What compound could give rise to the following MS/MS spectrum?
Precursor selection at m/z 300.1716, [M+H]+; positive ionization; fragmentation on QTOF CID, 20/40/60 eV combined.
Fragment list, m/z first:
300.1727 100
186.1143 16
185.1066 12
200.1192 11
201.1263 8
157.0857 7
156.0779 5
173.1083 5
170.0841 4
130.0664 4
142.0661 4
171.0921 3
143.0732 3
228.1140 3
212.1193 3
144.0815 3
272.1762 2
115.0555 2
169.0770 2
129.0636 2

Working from [M+H]+: M = 300.1716 - 1.0073 = 299.1643 Da.
Even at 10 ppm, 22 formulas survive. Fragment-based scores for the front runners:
C15H26NO3P -2.4 ppm, 66%
C8H23FN7O2P +2.8 ppm, 63%
C17H21N3O2 +3.2 ppm, 98%
C10H18FN9O +8.3 ppm, 96%
Rather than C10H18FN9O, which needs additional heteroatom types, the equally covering C17H21N3O2 is selected (+3.2 ppm, RDBE 9).
Fragment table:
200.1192 C12H14N3+, loss of C5H8O2
186.1143 C12H14N2+, loss of C5H8NO2
185.1066 C12H13N2+, loss of C5H9NO2
173.1083 C11H13N2+, loss of C6H9NO2
170.0841 C11H10N2+, loss of C6H12NO2
What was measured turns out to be CN(C)c1cc(CNC(=O)C2CCCO2)c2ccccc2n1, i.e. C17H21N3O2.
